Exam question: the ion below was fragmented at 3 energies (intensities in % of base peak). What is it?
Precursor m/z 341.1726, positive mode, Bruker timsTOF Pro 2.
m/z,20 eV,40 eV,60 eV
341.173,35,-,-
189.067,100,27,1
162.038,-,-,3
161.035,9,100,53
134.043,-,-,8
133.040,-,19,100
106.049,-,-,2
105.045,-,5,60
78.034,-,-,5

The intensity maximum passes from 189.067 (C10H9N2O2+) at low energy to 133.040 (C7H5N2O+) at high energy.
Question: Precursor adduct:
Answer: [M+H]+
Question: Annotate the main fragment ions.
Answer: 189.067 C10H9N2O2+; 161.035 C8H5N2O2+; 133.040 C7H5N2O+; 105.045 C6H5N2+
Question: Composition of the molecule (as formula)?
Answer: C17H20N6O2
Question: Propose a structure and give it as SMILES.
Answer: CCOc1nc2cc(C(=O)NCc3ccnc(N(C)C)n3)ccc2[nH]1
